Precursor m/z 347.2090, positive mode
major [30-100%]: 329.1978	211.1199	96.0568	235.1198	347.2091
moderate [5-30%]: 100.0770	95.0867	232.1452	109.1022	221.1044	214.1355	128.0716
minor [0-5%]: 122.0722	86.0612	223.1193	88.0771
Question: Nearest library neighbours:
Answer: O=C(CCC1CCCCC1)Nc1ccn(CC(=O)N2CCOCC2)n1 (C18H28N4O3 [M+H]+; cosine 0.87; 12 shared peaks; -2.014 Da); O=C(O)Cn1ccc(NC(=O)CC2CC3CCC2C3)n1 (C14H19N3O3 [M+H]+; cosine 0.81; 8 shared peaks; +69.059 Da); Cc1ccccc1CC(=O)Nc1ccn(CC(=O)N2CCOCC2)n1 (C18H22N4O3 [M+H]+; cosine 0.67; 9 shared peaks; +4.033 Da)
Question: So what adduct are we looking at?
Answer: [M+H]+
Question: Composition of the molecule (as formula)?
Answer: C18H26N4O3
Question: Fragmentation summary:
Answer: 329.1978 C18H25N4O2+, 211.1199 C9H15N4O2+, 96.0568 C4H6N3+
Question: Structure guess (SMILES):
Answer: O=C(CC1CC2CCC1C2)Nc1ccn(CC(=O)N2CCOCC2)n1
Question: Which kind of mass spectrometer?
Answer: Bruker timsTOF Pro 2
Question: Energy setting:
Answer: 40 eV
Question: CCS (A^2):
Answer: 194.8
